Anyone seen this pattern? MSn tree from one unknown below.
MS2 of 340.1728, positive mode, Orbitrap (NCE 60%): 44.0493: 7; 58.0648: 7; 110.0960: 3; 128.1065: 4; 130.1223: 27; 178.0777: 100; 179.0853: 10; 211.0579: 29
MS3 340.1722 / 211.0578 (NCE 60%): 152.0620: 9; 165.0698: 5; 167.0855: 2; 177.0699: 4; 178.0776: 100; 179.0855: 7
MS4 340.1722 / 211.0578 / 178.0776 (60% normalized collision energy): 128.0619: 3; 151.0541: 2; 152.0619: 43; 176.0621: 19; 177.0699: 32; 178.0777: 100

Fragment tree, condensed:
C21H26NOS+, minus C7H15NO gives C14H11S+, minus HS gives C14H10+
{"adduct": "[M+H]+", "formula": "C21H25NOS", "smiles": "CN1CCCC(OC2c3ccccc3CSc3ccccc32)CC1", "name": "4-(6,11-dihydrodibenzo[b,e]thiepin-11-yloxy)-1-methylazepane"}
